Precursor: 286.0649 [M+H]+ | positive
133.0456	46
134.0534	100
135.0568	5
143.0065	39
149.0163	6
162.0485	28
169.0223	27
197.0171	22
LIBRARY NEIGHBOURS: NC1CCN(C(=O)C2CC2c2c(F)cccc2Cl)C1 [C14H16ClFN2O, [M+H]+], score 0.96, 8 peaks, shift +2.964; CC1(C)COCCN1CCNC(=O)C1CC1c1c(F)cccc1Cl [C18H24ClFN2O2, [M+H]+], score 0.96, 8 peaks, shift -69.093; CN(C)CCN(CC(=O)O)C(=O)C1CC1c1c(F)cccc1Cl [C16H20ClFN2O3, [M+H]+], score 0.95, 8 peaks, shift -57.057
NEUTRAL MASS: 285.0568
CANDIDATE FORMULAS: C13H13ClFNO3 (+2.9 ppm), C9H12ClN7S (+4.5 ppm), C11H10ClF2N5 (-5.8 ppm); 42 CHNOPSFCl formulas within 10 ppm
FORMULA: C13H13ClFNO3
FRAGMENTS: 197.0171 C10H7ClFO+, 169.0223 C9H7ClF+, 143.0065 C7H5ClF+, 134.0534 C9H7F+, 133.0456 C9H6F+
SMILES: O=C(O)CCNC(=O)C1CC1c1c(F)cccc1Cl
INSTRUMENT: Bruker timsTOF Pro 2
COLLISION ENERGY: 40 eV
CCS: 161.3
